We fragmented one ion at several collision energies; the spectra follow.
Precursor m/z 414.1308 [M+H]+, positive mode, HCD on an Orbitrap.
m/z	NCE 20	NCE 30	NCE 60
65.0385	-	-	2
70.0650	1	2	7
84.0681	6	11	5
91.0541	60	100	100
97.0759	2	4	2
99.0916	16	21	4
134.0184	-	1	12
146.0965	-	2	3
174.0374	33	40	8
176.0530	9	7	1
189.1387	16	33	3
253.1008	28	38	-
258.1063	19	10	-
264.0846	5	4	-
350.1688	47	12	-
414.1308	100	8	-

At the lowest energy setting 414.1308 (C21H24N3O2S2+) is the base peak; at the highest, 91.0541 (C7H7+) is.
Q: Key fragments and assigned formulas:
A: 258.1063 C14H16N3S+; 253.1008 C12H17N2O2S+; 174.0374 C10H8NS+; 99.0916 C5H11N2+; 91.0541 C7H7+; 84.0681 C4H8N2+
Q: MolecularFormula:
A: C21H23N3O2S2
Q: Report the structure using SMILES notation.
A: O=S(=O)(Cc1ccccc1)N1CCN(Cc2nc(-c3ccccc3)cs2)CC1
